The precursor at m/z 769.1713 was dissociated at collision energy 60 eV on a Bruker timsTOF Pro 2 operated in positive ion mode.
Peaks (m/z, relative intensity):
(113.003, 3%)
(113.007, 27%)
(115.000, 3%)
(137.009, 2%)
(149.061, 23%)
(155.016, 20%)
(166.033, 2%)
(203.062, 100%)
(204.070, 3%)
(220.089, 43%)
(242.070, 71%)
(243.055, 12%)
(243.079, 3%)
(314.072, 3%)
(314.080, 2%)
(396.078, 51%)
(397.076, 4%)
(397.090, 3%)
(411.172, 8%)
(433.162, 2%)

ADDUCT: [2M+Na]+
FORMULA: C18H16FN3O3S
SMILES: Cc1cc(F)ccc1-n1ccc(C(=O)NC(CC(=O)O)c2ccsc2)n1
NAME: 3-{[1-(4-fluoro-2-methylphenyl)-1H-pyrazol-3-yl]formamido}-3-(thiophen-3-yl)propanoic acid
